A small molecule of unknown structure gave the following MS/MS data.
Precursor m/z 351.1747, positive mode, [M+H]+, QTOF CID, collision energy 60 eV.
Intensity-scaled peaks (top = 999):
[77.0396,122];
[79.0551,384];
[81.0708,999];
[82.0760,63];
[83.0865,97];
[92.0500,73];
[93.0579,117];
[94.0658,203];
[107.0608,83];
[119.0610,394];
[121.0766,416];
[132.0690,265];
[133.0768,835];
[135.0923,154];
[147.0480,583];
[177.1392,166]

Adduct [M+H]+ -> M = 351.1747 - 1.0073 = 350.1674 Da
Formula: C18H26N2O3S, +2.9 ppm, RDBE 7 (one of 52 candidates at 10 ppm).
Given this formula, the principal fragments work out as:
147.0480 C6H11O2S+, loss of C12H16N2O
133.0768 C8H9N2+, loss of C10H18O3S
132.0690 C8H8N2+, loss of C10H19O3S
121.0766 C7H9N2+, loss of C11H18O3S
119.0610 C7H7N2+, loss of C11H20O3S
81.0708 C6H9+, loss of C12H18N2O3S
79.0551 C6H7+, loss of C12H20N2O3S
Parts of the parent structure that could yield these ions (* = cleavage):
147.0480 *CC1CCCS(=O)(=O)C1
133.0768 *C1CN(*)c2ccccc2N1
132.0690 *C1CN(*)c2ccccc2N1
79.0551 *c1ccccc1*
Identified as CC(C)C1CN(C(=O)CC2CCCS(=O)(=O)C2)c2ccccc2N1 (molecular formula C18H26N2O3S).
